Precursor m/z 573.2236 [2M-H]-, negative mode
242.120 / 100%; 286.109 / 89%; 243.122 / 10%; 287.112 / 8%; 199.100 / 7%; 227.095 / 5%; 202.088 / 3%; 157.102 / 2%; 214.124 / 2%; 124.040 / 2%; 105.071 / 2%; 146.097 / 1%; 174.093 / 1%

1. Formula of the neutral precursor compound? C16H17NO4
2. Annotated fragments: 286.109 C16H16NO4-, 242.120 C15H16NO2-
3. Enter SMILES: Cc1ccc(C)c(CN(C)C(=O)c2cc(C(=O)O)co2)c1
4. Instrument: Bruker timsTOF Pro 2
5. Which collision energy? 20/40/60 eV combined
6. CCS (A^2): 238.8
